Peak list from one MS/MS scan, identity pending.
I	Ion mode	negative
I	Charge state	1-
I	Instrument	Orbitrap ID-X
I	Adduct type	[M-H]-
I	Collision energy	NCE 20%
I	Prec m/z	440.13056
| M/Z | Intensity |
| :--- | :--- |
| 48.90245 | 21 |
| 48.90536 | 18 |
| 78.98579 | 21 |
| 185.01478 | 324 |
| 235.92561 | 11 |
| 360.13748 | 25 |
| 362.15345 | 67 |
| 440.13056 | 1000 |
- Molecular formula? C19H27N3O5S2
- So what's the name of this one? Dofetilide
- Proposed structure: CN(CCOc1ccc(NS(C)(=O)=O)cc1)CCc1ccc(NS(C)(=O)=O)cc1
